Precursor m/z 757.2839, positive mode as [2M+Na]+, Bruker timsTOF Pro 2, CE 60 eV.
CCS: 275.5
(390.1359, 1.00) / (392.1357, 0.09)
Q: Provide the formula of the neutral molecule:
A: C19H21N5OS
Q: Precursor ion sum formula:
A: C38H42N10NaO2S2+
